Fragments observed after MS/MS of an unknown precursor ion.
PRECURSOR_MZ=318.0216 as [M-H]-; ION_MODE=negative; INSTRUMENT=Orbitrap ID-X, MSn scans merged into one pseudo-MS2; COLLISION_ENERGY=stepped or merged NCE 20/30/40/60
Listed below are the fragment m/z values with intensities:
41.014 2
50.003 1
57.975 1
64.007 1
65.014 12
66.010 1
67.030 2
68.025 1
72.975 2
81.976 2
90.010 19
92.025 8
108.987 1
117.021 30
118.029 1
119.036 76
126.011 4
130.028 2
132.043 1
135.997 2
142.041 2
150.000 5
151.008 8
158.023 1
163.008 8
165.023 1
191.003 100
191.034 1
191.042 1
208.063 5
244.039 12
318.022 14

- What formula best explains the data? C13H10ClN5OS
- Proposed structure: O=C(CSc1ncnc2nc[nH]c12)Nc1ccccc1Cl
